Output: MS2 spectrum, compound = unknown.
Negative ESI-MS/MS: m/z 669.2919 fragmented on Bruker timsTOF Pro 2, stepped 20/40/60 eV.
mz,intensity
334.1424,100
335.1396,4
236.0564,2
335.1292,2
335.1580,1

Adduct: [2M-H]-
Formula: C17H17N7O
Smiles: O=C(Nc1cncnc1N1CCCC1)c1ccc(-n2cnnc2)cc1
